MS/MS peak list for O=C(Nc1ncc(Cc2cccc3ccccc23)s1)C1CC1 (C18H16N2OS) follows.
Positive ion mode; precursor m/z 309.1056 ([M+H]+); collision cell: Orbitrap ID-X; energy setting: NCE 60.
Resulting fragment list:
241.0795	999
197.0421	41
165.0696	78
141.0695	590
69.0331	253
41.0384	52
